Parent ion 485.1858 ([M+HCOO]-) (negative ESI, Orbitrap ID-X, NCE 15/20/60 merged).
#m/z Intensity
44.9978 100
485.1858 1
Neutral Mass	440.1860
Candidate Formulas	C17H29N8O2PS (+0.9 ppm), C17H33ClN4O5S (+3.6 ppm), C23H25FN4O4 (+3.7 ppm), C14H28F4N4O7 (-4.1 ppm); 85 CHNOPSFCl formulas within 5 ppm
Formula	C23H25FN4O4
Smiles	c1(-n2cc(C(=O)N3CCC(F)(c4cc(OC)cc(OC)c4)CC3)ccc2=O)cnn(C)c1
